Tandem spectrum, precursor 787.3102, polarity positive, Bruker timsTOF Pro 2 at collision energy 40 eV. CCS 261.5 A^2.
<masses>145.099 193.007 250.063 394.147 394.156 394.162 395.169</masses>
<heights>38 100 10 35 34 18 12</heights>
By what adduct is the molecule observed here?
[2M+H]+
Formula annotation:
C22H23N3O2S
Identify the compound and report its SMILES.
n12c(C)csc1ncc(C(=O)N(C1CC1)C1CC(c3ccccc3C)C1)c2=O
Compound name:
N-cyclopropyl-3-methyl-N-[3-(2-methylphenyl)cyclobutyl]-5-oxo-5H-[1,3]thiazolo[3,2-a]pyrimidine-6-carboxamide
